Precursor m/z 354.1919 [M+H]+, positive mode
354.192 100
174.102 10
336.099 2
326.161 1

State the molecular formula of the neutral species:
C19H23N5O2
Label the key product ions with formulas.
174.102 C10H12N3+
2D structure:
CCOc1ncccc1C(=O)N(C)C1CN(c2cc3c(nn2)CCC3)C1
Instrument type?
Orbitrap ID-X
Which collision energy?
NCE 20
